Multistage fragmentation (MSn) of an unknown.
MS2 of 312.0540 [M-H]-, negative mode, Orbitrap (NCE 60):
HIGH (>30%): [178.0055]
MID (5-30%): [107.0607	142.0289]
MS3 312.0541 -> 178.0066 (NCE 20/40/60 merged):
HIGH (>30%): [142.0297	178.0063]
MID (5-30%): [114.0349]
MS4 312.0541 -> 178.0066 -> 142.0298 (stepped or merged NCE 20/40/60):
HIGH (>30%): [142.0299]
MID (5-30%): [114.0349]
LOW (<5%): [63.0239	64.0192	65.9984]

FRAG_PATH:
C16H11ClN3O2- -(C7H6N2O)-> C9H5ClNO- -(ClH)-> C9H4NO-
1. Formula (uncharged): C16H12ClN3O2
2. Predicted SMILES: Cc1cccnc1NC(=O)c1c[nH]c2c(Cl)cccc2c1=O
